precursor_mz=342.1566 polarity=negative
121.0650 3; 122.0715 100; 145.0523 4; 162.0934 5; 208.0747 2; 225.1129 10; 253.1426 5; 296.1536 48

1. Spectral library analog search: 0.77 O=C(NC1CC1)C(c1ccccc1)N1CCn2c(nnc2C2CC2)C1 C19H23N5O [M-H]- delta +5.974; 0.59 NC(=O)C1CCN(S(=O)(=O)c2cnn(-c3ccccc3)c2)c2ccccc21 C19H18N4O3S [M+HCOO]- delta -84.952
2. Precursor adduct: [M+HCOO]-
3. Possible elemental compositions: C16H19N5O (-1.9 ppm), C11H19F4N5 (+2.5 ppm), C14H24N3O2P (-7.5 ppm), C12H27NO5S (-8.7 ppm); 18 CHNOPSFCl formulas within 10 ppm
4. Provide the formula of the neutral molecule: C16H19N5O
5. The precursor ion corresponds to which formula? C17H20N5O3-
6. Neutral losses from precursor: CH2O2 (formic acid from the adduct) to 296.1536
7. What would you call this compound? 2-{3-cyclopropyl-5H,6H,7H,8H-[1,2,4]triazolo[4,3-a]pyrazin-7-yl}-2-phenylacetamide
8. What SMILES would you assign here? NC(=O)C(c1ccccc1)N1CCn2c(nnc2C2CC2)C1
9. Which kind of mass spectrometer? Bruker timsTOF Pro 2
10. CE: 20/40/60 eV combined
11. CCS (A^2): 250.5
